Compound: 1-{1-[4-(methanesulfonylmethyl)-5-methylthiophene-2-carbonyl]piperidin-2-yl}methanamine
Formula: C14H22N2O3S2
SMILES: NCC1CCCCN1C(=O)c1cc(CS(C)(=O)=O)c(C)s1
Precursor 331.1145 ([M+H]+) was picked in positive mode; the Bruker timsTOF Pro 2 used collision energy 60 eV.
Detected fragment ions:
79.054 22 C6H7+
81.070 33 C6H9+
84.003 26
98.097 56 C6H12N+
109.011 167 C6H5S+
110.019 999 C6H6S+
137.006 181 C7H5OS+
137.042 22
138.014 288 C7H6OS+
154.032 23 C7H8NOS+
217.000 22 C8H9O3S2+
235.104 91
Collision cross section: 184.4
